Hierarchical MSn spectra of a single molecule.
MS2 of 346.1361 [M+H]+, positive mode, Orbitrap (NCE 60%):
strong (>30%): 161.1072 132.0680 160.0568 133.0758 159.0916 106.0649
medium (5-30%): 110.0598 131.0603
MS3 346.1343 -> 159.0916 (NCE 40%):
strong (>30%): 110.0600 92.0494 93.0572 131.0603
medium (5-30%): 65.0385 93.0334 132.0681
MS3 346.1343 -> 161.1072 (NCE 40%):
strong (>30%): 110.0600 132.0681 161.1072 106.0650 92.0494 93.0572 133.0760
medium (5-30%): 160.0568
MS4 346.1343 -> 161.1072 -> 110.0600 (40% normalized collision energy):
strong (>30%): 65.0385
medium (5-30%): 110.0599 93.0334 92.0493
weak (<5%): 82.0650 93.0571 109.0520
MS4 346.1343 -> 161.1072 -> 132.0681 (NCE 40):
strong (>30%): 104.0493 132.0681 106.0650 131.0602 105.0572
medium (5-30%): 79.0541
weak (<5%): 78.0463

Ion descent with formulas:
C18H18F2N3O2+ -(C8H7F2NO2)-> C10H11N2+
C18H18F2N3O2+ -(C8H5F2NO2)-> C10H13N2+ -(C2H5)-> C8H8N2+
MolecularFormula:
C18H17F2N3O2
Give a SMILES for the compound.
CCn1cc(NC(=O)Nc2ccc(OC(F)F)cc2)c2ccccc21
